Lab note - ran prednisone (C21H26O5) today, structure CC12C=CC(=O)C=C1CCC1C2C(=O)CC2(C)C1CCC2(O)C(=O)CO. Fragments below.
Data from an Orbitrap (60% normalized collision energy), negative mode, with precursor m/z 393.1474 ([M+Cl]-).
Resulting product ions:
123.0446 / 100 | 149.0599 / 73 | 137.0599 / 41 | 136.0521 / 32 | 285.1488 / 29
